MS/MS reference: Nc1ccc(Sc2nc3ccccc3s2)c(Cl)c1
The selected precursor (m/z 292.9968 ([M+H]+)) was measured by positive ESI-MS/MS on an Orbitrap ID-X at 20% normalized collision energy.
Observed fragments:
[292.9977:100] C13H10ClN2S2+
[260.0174:5]
[257.0207:20] C13H9N2S2+
[165.9782:4] C7H4NS2+
[157.9827:3] C6H5ClNS+
[127.0182:41] C6H6ClN+
